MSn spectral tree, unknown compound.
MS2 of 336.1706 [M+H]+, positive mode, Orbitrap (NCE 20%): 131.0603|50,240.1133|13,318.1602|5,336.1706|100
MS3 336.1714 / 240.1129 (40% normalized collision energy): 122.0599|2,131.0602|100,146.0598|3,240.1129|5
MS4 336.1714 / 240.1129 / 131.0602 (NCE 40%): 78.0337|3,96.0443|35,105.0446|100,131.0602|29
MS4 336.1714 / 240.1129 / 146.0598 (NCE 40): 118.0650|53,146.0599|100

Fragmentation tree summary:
C20H22N3O2+, minus C6H8O gives C14H14N3O+, minus C6H7NO gives C8H7N2+
C20H22N3O2+, minus C6H8O gives C14H14N3O+, minus C5H6N2 gives C9H8NO+
Formula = C20H21N3O2
Smiles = O=C(Nc1cccc(OCc2cn3ccccc3n2)c1)C1CCCC1
